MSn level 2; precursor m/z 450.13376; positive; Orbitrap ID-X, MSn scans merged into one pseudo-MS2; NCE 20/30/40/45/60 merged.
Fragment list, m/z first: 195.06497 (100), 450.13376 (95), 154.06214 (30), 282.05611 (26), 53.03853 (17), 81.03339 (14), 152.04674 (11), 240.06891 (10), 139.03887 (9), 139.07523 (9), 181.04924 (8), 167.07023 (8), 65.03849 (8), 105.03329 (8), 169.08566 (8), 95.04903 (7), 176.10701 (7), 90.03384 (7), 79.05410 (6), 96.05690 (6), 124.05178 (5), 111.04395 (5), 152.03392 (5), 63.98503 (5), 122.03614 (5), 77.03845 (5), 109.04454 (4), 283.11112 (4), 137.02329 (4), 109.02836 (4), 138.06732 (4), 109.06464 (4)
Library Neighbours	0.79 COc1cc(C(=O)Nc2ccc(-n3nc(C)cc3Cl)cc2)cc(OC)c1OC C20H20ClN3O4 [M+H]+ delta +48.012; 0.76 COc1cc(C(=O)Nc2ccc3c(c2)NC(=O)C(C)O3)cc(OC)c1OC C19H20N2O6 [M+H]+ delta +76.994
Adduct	[M+H]+
Candidate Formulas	C24H15F4N5 (+0.3 ppm), C14H29Cl2N5O5S (-0.4 ppm), C25H20FNO6 (-2.2 ppm), C13H26ClF2N7O2S2 (+4.2 ppm); 125 CHNOPSFCl formulas within 5 ppm
Formula	C25H20FNO6
Diagnostic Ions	105.03329 = benzoyl
Smiles	COc1cc(C(=O)Nc2ccc3oc(-c4ccccc4F)cc(=O)c3c2)cc(OC)c1OC
